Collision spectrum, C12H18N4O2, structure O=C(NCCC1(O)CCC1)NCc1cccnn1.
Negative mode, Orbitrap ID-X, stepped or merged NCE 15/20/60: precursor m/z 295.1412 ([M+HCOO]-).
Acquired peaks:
strong (30-100%):
44.9977
medium (5-30%):
151.0619 / 249.1351
weak (0-5%):
41.9981 / 295.1405
